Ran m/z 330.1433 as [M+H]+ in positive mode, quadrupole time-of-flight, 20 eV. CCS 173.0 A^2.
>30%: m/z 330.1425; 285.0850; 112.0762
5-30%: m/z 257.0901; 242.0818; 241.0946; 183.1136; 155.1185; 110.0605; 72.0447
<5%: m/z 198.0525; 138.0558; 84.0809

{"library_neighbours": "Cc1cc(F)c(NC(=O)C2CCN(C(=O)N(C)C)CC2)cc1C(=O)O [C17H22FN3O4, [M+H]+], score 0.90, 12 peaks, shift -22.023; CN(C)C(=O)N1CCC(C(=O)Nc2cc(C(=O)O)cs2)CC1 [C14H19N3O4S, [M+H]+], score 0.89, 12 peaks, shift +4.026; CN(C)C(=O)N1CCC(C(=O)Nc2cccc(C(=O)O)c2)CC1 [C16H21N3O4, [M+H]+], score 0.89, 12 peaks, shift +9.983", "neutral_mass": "329.1351", "formula": "C15H18F3N3O2", "precursor_ion": "C15H19F3N3O2+", "diagnostic_ions": "84.0809 = tetrahydropyridinium (piperidine type)", "groups": "amide, urea, benzene ring, piperidine, aryl fluoride", "smiles": "CN(C)C(=O)N1CCC(C(=O)Nc2cc(F)c(F)cc2F)CC1"}
